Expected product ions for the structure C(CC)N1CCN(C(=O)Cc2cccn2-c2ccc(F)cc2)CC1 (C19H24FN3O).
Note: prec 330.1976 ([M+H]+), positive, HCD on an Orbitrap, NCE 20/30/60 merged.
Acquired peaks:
up to 5%: 87.0915 [C4H11N2+] 271.1243 [C16H16FN2O+] 112.1118 [C7H14N+] 127.1228 [C7H15N2+] 44.0495 [C2H6N+]. 5 to 30%: 147.0603 86.0962 [C5H12N+] 155.1176 [C8H15N2O+] 154.0650 [C11H8N+] 287.1558 [C17H20FN2O+]. over 30%: 174.0713 [C11H9FN+] 202.0662 [C12H9FNO+] 245.1084 [C14H14FN2O+] 330.1973 [C19H25FN3O+] 129.1384 [C7H17N2+].
